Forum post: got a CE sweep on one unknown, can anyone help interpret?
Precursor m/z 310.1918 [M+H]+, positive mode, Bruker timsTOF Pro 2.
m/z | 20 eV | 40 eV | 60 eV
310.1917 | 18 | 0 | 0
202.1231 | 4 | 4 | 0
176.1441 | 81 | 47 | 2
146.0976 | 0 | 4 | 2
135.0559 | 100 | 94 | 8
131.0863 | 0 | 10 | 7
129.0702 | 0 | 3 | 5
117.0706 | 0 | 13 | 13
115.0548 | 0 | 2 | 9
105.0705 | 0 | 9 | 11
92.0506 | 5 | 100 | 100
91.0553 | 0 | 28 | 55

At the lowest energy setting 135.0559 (C7H7N2O+) is the base peak; at the highest, 92.0506 (C6H6N+) is.
1. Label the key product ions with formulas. 176.1441 C12H18N+, 135.0559 C7H7N2O+, 117.0706 C9H9+, 105.0705 C8H9+, 92.0506 C6H6N+, 91.0553 C7H7+
2. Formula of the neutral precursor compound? C19H23N3O
3. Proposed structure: O=C(NCc1ccccn1)N1CCCC(c2ccccc2)CC1
